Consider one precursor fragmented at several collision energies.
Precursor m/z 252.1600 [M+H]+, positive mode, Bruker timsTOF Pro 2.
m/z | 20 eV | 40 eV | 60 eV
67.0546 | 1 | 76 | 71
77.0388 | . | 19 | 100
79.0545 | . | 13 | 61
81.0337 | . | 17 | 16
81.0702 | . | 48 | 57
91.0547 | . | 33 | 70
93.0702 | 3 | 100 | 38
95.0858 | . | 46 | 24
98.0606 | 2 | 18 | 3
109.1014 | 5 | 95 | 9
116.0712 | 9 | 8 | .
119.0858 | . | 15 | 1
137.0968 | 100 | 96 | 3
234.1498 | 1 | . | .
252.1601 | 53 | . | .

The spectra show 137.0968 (C9H13O+) as the strongest signal at low energy, with 77.0388 (C6H5+) taking its place at high energy.
- Can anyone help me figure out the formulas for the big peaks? 137.0968 C9H13O+, 119.0858 C9H11+, 109.1014 C8H13+, 98.0606 C5H8NO+, 95.0858 C7H11+, 93.0702 C7H9+, 91.0547 C7H7+, 81.0702 C6H9+
- Formula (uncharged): C14H21NO3
- 2D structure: C1CC(C)CCC1=CC(=O)N1CCC(C(=O)O)C1
